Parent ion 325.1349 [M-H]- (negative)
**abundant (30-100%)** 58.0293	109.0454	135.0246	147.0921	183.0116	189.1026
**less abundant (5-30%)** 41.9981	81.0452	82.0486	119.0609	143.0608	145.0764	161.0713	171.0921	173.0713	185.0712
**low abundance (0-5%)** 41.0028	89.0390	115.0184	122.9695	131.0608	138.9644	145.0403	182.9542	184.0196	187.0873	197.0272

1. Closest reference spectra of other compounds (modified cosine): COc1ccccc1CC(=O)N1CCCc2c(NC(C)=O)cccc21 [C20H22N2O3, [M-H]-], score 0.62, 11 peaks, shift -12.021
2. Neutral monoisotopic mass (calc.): 326.1431
3. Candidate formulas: C14H28ClO4P (+2.5 ppm), C19H19FN2O2 (-2.7 ppm), C12H19FN8S (-4.8 ppm); 24 CHNOPSFCl formulas within 5 ppm
4. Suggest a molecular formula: C19H19FN2O2
5. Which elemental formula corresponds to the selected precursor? C19H18FN2O2-
6. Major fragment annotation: 189.1026 C11H13N2O-; 173.0713 C10H9N2O-; 147.0921 C9H11N2-; 109.0454 C7H6F-; 58.0293 C2H4NO-
7. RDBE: 11
8. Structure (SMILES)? CC(=O)Nc1cccc2c1CCCN2C(=O)Cc1cccc(F)c1
9. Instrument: Orbitrap ID-X
10. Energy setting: NCE 60%
